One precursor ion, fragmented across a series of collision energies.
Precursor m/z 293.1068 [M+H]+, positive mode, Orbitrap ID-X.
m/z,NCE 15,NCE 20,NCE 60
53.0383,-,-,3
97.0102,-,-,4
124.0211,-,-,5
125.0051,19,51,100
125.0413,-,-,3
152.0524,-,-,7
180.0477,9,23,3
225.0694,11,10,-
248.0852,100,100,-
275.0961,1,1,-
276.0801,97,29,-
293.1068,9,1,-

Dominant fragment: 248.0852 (C12H14N3OS+) at low energy, 125.0051 (C6H5OS+) at high energy.
formula: C13H16N4O2S
smiles: c1ccnn1CC(C)(NC(=O)c1cc(C)cs1)C(N)=O
